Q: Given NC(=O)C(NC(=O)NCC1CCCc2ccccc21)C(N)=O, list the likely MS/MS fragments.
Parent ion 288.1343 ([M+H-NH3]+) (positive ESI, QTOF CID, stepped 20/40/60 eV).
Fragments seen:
73.0406:30 = C2H5N2O+
91.0545:12 = C7H7+
103.0555:6 = C8H7+
105.0704:4 = C8H9+
115.0547:8 = C9H7+
116.0633:2 = C9H8+
117.0707:24 = C9H9+
127.0557:2 = C10H7+
128.0626:3 = C10H8+
129.0706:2 = C10H9+
130.0783:10 = C10H10+
143.0854:2 = C11H11+
145.1020:100 = C11H13+
188.1081:12 = C12H14NO+
271.1110:6 = C15H15N2O3+
288.1371:23 = C15H18N3O3+
CCS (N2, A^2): 165.9
